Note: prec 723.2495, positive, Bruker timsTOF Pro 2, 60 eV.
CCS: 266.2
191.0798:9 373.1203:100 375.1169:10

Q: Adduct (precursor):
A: [2M+Na]+
Q: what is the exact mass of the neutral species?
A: 350.1300
Q: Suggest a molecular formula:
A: C17H22N2O4S
Q: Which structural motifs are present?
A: amide, lactam, sulfone, benzene ring
Q: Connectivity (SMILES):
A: O=C(CCS(=O)(=O)c1ccc2c(c1)CCC2)NC1CCCNC1=O
